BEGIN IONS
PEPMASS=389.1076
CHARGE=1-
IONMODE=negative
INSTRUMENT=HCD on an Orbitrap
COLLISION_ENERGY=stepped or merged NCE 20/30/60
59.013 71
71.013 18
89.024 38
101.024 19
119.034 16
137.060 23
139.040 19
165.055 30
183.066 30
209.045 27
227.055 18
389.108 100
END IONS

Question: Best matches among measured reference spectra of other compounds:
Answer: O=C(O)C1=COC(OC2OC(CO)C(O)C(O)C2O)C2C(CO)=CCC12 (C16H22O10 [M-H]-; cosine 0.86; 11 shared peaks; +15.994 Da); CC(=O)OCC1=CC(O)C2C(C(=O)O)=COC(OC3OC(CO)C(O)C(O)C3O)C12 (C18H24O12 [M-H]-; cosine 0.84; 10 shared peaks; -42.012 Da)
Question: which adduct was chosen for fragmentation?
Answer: [M-H]-
Question: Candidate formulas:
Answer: C14H28Cl2N2O4S (+0.5 ppm), C29H14N2 (-2.1 ppm), C16H22O11 (-3.4 ppm), C14H15FN10OS (+3.5 ppm); 76 CHNOPSFCl formulas within 5 ppm
Question: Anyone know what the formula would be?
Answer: C16H22O11
Question: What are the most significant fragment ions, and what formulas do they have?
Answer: 209.045 C10H9O5-; 183.066 C9H11O4-; 165.055 C9H9O3-; 139.040 C7H7O3-; 137.060 C8H9O2-; 101.024 C4H5O3-; 89.024 C3H5O3-; 59.013 C2H3O2-
Question: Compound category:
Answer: Lipids and lipid-like molecules > Prenol lipids > Terpene glycosides
Question: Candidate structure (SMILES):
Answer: O=C(O)C1=COC(OC2OC(CO)C(O)C(O)C2O)C2C(CO)=CC(O)C12
Question: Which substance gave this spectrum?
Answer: Deacetylasperulosidic acid
Question: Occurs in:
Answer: Paederia scandens, Paederia foetida, Morinda citrifolia, Galium mollugo and others
